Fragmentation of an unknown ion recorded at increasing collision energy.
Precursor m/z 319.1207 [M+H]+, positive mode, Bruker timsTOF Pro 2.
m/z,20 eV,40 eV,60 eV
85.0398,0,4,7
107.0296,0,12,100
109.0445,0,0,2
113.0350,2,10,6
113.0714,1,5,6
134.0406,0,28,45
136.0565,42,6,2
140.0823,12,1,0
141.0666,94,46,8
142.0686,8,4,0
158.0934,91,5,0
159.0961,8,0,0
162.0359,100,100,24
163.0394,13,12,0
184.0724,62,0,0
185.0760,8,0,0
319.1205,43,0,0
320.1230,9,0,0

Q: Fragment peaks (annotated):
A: 184.0724 C7H10N3O3+, 162.0359 C9H5FNO+, 158.0934 C6H12N3O2+, 140.0823 C6H10N3O+, 136.0565 C8H7FN+, 134.0406 C8H5FN+, 113.0350 C4H5N2O2+
Q: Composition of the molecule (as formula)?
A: C15H15FN4O3
Q: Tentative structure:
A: O=C(NCCCN1C(=O)CNC1=O)c1cc2c(F)cccc2[nH]1
